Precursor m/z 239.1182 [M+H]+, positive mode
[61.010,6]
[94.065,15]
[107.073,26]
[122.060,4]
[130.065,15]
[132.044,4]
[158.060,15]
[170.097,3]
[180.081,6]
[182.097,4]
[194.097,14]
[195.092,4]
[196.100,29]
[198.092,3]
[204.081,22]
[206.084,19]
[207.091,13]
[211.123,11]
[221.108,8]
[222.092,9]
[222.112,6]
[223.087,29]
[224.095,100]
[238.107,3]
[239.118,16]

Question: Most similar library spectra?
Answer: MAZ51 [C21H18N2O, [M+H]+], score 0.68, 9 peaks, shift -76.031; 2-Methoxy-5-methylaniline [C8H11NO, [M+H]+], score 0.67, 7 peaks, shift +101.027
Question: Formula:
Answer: C15H14N2O
Question: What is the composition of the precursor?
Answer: C15H15N2O+
Question: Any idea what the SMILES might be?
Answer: Cc1cc(C)c(C=C2C(=O)Nc3ccccc32)[nH]1
Question: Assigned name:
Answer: Semaxanib
Question: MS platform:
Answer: Orbitrap ID-X
Question: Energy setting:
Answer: NCE 45%
